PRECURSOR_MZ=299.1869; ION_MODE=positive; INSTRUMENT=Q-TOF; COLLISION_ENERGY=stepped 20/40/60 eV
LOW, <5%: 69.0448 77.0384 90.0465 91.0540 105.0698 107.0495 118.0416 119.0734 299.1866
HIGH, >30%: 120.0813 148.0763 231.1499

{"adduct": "[M+H]+", "candidate_formulas": "C17H22N4O (+0.9 ppm), C17H30S2 (+2.5 ppm), C13H28ClFN2O2 (-9.1 ppm); 18 CHNOPSFCl formulas within 10 ppm", "formula": "C17H22N4O", "precursor_ion": "C17H23N4O+", "fragments": "231.1499 C14H19N2O+, 148.0763 C9H10NO+, 120.0813 C8H10N+, 90.0465 C7H6+, 69.0448 C3H5N2+", "groups": "amide; tertiary amine; benzene ring; piperidine; imidazole", "smiles": "CNC(=O)c1ccc(CN2CCCCC2c2ncc[nH]2)cc1"}
